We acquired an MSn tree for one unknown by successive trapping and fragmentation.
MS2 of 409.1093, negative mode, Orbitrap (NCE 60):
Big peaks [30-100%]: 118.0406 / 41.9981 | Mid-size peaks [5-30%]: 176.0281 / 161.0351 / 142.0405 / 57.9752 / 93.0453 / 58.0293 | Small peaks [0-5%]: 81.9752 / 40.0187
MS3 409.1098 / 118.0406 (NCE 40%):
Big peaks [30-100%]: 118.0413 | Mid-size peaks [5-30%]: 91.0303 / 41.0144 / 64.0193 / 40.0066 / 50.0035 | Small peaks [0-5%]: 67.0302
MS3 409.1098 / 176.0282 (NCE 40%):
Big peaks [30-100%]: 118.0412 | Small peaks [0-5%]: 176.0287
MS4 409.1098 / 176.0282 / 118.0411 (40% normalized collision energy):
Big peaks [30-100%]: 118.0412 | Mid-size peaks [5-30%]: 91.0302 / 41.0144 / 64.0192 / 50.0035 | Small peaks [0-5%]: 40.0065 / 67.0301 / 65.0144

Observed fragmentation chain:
C19H17N6O3S-, minus C11H11N3O3 gives C8H6N3S-, minus C2H2S gives C6H4N3-
{"adduct": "[M-H]-", "formula": "C19H18N6O3S", "smiles": "N(c1ccccn1)c1nc(C(=O)Nc2ccc(C(=O)NCCC(N)=O)cc2)cs1"}
